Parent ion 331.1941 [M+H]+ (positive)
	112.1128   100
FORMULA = C18H23FN4O
GROUPS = amide; tertiary amine; benzene ring; piperidine; pyrazole; aryl fluoride
SMILES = Cc1cc(NC(=O)CN2CCCCC2C)n(-c2ccc(F)cc2)n1
NAME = N-[1-(4-fluorophenyl)-3-methyl-1H-pyrazol-5-yl]-2-(2-methylpiperidin-1-yl)acetamide
INSTRUMENT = Bruker timsTOF Pro 2
COLLISION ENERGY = 40 eV
CCS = 178.2
